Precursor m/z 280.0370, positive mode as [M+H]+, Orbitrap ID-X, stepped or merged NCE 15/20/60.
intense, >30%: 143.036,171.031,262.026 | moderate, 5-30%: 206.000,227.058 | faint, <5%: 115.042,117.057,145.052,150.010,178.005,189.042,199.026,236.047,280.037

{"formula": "C13H10ClNO4", "smiles": "O=C(O)c1c[nH]cc1-c1cc(Cl)c2c(c1)OCCO2"}
